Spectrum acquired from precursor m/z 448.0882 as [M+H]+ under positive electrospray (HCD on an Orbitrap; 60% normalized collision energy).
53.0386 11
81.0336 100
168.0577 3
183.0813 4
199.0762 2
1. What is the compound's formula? C21H21NO6S2
2. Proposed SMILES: COc1ccc(-c2ccc(S(=O)(=O)N3CC(S(=O)(=O)Cc4ccco4)C3)cc2)cc1
